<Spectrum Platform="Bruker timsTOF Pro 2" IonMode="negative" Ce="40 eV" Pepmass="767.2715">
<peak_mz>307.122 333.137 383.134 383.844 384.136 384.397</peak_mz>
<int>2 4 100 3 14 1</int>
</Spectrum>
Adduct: [2M-H]-
Formula: C20H18F2N4O2
Precursor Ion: C40H35F4N8O4-
